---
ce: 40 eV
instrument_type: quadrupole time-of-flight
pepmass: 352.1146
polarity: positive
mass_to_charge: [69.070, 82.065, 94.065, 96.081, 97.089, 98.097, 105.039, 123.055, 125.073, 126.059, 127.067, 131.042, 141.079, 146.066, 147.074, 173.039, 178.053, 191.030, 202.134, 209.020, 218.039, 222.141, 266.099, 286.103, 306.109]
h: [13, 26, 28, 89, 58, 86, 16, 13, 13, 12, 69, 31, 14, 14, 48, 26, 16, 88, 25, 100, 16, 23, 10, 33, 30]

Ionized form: [M+H]+. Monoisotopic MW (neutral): 351.1064. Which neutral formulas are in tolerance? C13H19F2N3O4S (+2.5 ppm), C10H24Cl2FN5OS (+3.0 ppm), C14H26NO3PS2 (-5.3 ppm), C27H13N (+7.2 ppm), C8H17F4N7O2S (-7.8 ppm); 94 CHNOPSFCl formulas within 10 ppm. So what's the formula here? C13H19F2N3O4S. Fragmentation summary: 209.020 C6H7F2N2O2S+; 127.067 C6H8FN2+; 98.097 C6H12N+; 97.089 C6H11N+; 96.081 C6H10N+. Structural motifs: carboxylic acid; sulfonamide; piperidine; pyrazole. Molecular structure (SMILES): Cc1nn(C)c(S(=O)(=O)N2CCCC(C)C2C(=O)O)c1C(F)F.
